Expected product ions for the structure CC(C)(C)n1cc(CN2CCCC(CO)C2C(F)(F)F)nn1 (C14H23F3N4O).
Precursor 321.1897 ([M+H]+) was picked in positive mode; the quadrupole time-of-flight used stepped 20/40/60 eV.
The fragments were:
strong (>30%): 265.128 321.190
medium (5-30%): 94.066 95.073 110.097 112.037 126.053 138.053 138.103 166.085 184.095 196.095 207.111 220.095 237.122
weak (<5%): 108.081
